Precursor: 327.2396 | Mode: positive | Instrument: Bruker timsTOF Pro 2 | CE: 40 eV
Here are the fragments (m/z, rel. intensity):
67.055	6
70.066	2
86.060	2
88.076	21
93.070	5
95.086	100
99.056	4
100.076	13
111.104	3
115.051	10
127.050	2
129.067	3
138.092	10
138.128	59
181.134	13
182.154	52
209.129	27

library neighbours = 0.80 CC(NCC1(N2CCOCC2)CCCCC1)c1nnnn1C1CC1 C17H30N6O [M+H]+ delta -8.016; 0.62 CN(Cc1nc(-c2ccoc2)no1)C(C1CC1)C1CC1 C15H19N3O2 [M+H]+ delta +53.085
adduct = [M+H]+
formula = C16H30N4O3
precursor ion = C16H31N4O3+
diagnostic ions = 100.076 = methylene-morpholinium
groups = amide, imide, secondary amine, tertiary amine, urea, morpholine
smiles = CNC(=O)NC(=O)C(C)NCC1(N2CCOCC2)CCCCC1
